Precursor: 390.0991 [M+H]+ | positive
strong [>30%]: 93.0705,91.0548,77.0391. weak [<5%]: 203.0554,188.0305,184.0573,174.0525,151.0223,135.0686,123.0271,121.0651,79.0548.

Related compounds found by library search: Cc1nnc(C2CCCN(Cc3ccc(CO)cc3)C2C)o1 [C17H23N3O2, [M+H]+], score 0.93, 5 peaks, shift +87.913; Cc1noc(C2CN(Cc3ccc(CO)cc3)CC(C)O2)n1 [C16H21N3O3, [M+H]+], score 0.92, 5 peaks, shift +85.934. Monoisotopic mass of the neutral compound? 389.0909. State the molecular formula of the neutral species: C17H18F3NO4S. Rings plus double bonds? 8. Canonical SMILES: O=C(C1CC12CCS(=O)(=O)CC2)N1CCOc2ccc(C(F)(F)F)cc21. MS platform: Bruker timsTOF Pro 2. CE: 60 eV. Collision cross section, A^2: 180.9.
